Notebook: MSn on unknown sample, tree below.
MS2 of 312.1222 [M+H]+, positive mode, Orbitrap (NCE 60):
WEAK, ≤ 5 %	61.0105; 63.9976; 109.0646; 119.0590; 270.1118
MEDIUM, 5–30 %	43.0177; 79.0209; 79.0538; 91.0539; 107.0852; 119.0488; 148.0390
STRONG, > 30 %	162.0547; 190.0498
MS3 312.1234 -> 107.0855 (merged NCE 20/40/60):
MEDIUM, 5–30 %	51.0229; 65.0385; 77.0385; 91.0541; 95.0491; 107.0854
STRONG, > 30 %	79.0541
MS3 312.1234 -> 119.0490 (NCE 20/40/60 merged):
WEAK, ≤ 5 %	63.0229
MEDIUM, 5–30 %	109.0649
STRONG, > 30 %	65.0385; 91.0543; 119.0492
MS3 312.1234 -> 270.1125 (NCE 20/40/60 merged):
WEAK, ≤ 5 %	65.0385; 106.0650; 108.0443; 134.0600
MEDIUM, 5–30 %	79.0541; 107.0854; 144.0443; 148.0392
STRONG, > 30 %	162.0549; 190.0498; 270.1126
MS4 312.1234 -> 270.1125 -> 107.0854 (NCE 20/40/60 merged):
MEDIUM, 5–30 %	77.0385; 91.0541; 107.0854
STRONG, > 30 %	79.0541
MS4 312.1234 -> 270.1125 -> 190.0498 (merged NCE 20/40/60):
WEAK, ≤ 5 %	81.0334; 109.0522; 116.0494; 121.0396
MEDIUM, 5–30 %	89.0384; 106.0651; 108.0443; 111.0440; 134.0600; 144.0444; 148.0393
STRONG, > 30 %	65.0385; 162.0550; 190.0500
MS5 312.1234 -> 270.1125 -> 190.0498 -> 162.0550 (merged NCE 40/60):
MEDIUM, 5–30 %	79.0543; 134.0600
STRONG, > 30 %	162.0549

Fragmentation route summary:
C18H18NO4+ -(C10H7NO4)-> C8H11+
C18H18NO4+ -(C10H11NO3)-> C8H7O+
C18H18NO4+ -(C2H2O)-> C16H16NO3+ -(C8H5NO3)-> C8H11+
C18H18NO4+ -(C2H2O)-> C16H16NO3+ -(C6H8)-> C10H8NO3+ -(CO)-> C9H8NO2+
Q: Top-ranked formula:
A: C18H17NO4
Q: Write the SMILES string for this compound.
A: CC(=O)Oc1ccc(N2C(=O)C3C4C=CC(CC4)C3C2=O)cc1
